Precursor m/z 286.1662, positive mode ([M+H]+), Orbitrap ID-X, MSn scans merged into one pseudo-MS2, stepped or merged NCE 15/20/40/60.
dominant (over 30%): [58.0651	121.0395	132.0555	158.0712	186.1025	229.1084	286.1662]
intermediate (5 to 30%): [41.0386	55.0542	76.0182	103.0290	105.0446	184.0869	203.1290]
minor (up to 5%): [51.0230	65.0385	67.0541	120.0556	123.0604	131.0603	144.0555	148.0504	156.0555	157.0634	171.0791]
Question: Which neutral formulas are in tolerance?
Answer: C15H19N5O (-0.1 ppm), C11H24FNO6 (+0.6 ppm), C15H27NS2 (+1.5 ppm), C14H23NO5 (+4.6 ppm); 7 CHNOPSFCl formulas within 5 ppm
Question: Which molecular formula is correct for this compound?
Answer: C15H19N5O
Question: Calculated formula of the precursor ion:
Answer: C15H20N5O+
Question: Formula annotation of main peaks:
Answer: 229.1084 C12H13N4O+, 132.0555 C7H6N3+, 58.0651 C3H8N+
Question: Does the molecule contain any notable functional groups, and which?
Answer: nitrile, urea, pyridine, piperidine
Question: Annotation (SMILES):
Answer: c1cc(C#N)cnc1N1CCC(NC(=O)NC2CC2)CC1
